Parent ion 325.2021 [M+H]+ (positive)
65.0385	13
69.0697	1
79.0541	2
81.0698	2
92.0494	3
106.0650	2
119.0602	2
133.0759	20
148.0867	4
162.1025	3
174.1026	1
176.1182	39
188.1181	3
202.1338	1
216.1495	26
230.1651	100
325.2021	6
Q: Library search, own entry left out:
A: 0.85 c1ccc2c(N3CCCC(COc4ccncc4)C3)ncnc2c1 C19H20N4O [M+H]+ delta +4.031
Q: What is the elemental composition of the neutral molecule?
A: C19H24N4O
Q: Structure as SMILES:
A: O(CC1CCCN(c2nc(C)nc3c2CCC3)C1)c1ccncc1
Q: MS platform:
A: Orbitrap ID-X, MSn scans merged into one pseudo-MS2
Q: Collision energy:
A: merged NCE 20/30/40/60
